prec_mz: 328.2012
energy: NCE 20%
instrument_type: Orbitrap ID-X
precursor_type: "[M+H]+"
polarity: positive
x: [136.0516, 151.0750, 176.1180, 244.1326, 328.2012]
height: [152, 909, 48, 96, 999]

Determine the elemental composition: C19H25N3O2
Compute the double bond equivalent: 9
What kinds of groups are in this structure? methoxy, tertiary amine, benzene ring, pyridine, piperazine
Give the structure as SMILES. COc1cccc(CN2CCN(Cc3cccnc3)CC2)c1OC
